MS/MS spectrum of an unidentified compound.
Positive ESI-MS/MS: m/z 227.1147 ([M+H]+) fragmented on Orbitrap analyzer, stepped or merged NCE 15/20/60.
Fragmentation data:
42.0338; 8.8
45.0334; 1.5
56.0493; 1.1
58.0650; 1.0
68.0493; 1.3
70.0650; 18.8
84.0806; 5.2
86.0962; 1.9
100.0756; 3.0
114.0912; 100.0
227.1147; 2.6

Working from [M+H]+: M = 227.1147 - 1.0073 = 226.1074 Da.
We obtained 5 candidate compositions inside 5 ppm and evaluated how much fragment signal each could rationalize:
C6H15FN4O4 -1.4 ppm, 99%
C7H19N2O4P -3.6 ppm, 99%
C9H14N4O3 +3.7 ppm, 100%
C8H19ClN2O3 -4.4 ppm, 3%
C7H16F2N4S +4.6 ppm, 27%
Chosen: C9H14N4O3. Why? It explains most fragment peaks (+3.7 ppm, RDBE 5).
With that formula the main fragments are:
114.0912 C6H12NO+, loss of C3H3N3O2
100.0756 C5H10NO+, loss of C4H5N3O2; methylene-morpholinium
84.0806 C5H10N+, loss of C4H5N3O3
70.0650 C4H8N+, loss of C5H7N3O3
42.0338 C2H4N+, loss of C7H11N3O3
Structural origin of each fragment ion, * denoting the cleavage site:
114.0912 *CCN1CCOCC1
100.0756 *CN1CCOCC1
Output: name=Nimorazole; formula=C9H14N4O3; smiles=O=[N+]([O-])c1cncn1CCN1CCOCC1
